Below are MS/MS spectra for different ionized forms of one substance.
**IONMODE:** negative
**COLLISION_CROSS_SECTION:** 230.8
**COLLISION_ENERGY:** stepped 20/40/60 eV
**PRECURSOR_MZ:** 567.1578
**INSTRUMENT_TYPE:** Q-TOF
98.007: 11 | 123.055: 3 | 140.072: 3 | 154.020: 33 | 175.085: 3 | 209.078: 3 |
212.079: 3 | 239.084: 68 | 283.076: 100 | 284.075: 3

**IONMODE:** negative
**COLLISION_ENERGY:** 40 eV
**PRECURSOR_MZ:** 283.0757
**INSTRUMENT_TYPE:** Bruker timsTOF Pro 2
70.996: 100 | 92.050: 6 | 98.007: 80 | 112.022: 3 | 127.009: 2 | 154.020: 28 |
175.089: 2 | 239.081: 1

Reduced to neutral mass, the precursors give 284.0825 from 567.1578 as [2M-H]-, 284.0830 from 283.0757 as [M-H]-.
{"formula": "C12H16N2O4S", "fragments": "from the [2M-H]- precursor, 283.076 C12H15N2O4S-, 98.007 C4H4NS-", "smiles": "Cc1ncsc1C(=O)N(CC(=O)O)C1CCOCC1"}
